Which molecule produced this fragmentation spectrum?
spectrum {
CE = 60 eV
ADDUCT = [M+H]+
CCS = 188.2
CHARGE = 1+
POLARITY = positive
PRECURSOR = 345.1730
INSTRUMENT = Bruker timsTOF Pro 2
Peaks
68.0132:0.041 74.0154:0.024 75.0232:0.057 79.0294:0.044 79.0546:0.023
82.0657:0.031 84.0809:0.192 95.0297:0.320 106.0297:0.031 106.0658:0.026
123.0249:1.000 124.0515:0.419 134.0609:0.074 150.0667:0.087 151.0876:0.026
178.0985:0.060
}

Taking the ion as [M+H]+, the neutral mass is 345.1730 - 1.0073 = 344.1657 Da.
formula_candidates=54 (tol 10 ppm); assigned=C18H21FN4O2; error=+2.5 ppm; rdbe=10
Fragment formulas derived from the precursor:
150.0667 C7H8N3O+, loss of C11H14FNO
123.0249 C7H4FO+, loss of C11H18N4O
95.0297 C6H4F+, loss of C12H18N4O2
84.0809 C5H10N+, loss of C13H12FN3O2; tetrahydropyridinium (piperidine type)
82.0657 C5H8N+, loss of C13H14FN3O2
79.0294 C4H3N2+, loss of C14H19FN2O2
75.0232 C6H3+, loss of C12H19FN4O2
68.0132 C3H2NO+, loss of C15H20FN3O
Name: N-[1-(6-ethoxypyrimidin-4-yl)piperidin-4-yl]-2-fluorobenzamide; Formula: C18H21FN4O2; SMILES: CCOc1cc(N2CCC(NC(=O)c3ccccc3F)CC2)ncn1
Isomers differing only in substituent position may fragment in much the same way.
